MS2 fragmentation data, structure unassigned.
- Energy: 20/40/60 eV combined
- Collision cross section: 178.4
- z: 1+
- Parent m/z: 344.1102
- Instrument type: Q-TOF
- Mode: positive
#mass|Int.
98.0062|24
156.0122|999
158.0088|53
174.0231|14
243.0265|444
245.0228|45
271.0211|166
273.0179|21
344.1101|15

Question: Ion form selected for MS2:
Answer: [M+H]+
Question: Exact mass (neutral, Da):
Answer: 343.1024
Question: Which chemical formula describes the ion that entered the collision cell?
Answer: C14H22N3O3S2+
Question: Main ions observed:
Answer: 271.0211 C10H11N2O3S2+, 243.0265 C9H11N2O2S2+, 156.0122 C6H6NO2S+
Question: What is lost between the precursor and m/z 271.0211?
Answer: C4H11N
Question: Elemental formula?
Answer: C14H21N3O3S2
Question: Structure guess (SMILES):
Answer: c1(C(=O)N2CSCC2C(=O)NC(C)(C)C)csc(COC)n1
